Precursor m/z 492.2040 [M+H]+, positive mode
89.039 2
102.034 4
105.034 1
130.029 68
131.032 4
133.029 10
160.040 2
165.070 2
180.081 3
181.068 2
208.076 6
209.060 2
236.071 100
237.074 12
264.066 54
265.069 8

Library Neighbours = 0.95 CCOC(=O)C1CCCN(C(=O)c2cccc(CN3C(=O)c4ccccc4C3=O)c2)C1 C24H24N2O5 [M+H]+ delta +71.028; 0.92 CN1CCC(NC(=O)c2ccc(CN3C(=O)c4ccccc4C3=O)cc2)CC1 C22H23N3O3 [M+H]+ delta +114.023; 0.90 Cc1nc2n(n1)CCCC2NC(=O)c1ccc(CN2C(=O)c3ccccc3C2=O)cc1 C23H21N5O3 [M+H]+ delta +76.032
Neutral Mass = 491.1957
Formula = C29H25N5O3
Groups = amide; imide; benzene ring; piperidine
Smiles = O=C(c1cccc(CN2C(=O)c3ccccc3C2=O)c1)N1CCC(c2nc(-c3ccccc3)n[nH]2)CC1
Instrument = Bruker timsTOF Pro 2
Collision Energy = 60 eV
Ccs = 212.3
